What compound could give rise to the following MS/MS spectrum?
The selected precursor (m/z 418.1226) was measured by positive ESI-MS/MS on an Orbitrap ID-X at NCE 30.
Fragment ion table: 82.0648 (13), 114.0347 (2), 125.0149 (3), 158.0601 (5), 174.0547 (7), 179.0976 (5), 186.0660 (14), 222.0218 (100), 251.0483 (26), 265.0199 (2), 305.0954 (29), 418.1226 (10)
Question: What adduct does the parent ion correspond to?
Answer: [M+H]+
Question: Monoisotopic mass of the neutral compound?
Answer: 417.1159
Question: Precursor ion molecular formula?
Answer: C20H21FN3O4S+
Question: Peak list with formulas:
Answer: 305.0954 C15H17N2O3S+, 251.0483 C11H11N2O3S+, 222.0218 C10H8NO3S+, 179.0976 C10H12FN2+, 82.0648 C5H8N+
Question: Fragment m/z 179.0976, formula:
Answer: C10H12FN2+
Question: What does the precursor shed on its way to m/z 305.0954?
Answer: C5H4FNO
Question: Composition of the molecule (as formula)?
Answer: C20H20FN3O4S
Question: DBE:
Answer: 12
Question: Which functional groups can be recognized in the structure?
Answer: sulfonamide; benzene ring; pyridine; pyrrolidine; aryl fluoride
Question: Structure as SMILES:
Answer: O=S(=O)(c1ccc(-c2coc(C)n2)cc1)N1CCC(COc2ccc(F)cn2)C1
